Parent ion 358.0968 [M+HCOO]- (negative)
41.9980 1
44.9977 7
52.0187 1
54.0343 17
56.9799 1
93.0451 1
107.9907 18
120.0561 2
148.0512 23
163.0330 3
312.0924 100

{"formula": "C15H15N5OS", "smiles": "Cc1cc(CNC(=O)c2cc(-c3cccs3)nn2C)ncn1", "instrument": "Orbitrap ID-X", "collision_energy": "merged NCE 15/20/60"}
